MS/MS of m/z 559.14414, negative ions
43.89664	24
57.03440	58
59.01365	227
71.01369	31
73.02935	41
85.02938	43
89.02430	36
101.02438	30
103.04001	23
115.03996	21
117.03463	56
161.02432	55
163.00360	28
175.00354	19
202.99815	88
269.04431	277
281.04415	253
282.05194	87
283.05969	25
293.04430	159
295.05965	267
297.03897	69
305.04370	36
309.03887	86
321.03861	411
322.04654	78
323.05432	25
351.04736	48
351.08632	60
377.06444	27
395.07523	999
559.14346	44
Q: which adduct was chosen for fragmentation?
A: [M-H]-
Q: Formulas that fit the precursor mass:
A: C22H22F2N10O4S (0.0 ppm), C16H30F2N2O17 (+0.3 ppm), C27H28O13 (-2.8 ppm), C22H34ClFO11S (+3.5 ppm), C21H34FO12PS (+3.8 ppm); 359 CHNOPSFCl formulas within 5 ppm
Q: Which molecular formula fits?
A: C27H28O13
Q: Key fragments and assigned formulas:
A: 395.07523 C21H15O8-, 321.03861 C18H9O6-, 295.05965 C17H11O5-, 293.04430 C17H9O5-, 281.04415 C16H9O5-, 269.04431 C15H9O5-, 202.99815 C10H3O5-, 59.01365 C2H3O2-
Q: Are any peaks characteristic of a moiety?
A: 59.01365 = acetate or sugar cross-ring ion
Q: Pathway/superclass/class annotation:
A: Shikimates and Phenylpropanoids / Flavonoids
Q: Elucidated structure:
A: c1(-c2cc(=O)c3c(O)c(C4OC(C)C(=O)C(O)C4OC4OC(C)C(O)C(O)C4O)c(O)cc3o2)ccc(O)cc1
Q: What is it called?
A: Apimaysin
Q: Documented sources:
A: Zea mays
Q: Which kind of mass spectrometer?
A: Orbitrap ID-X
Q: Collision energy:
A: NCE 20/30/60 merged
